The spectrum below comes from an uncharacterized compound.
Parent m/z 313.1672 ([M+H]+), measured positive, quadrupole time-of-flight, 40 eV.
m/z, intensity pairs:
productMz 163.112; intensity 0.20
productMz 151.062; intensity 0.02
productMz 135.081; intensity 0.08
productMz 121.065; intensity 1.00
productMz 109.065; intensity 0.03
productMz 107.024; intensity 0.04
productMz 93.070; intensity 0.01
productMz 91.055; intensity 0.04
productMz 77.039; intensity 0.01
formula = C17H20N4O2
smiles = COc1ccc(C(Nc2ncnc3onc(C)c23)C(C)C)cc1
